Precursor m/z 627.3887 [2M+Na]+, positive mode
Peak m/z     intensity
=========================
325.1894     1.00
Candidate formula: C18H26N2O2
Instrument: Bruker timsTOF Pro 2
Collision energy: 40 eV
Collision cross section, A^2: 256.4
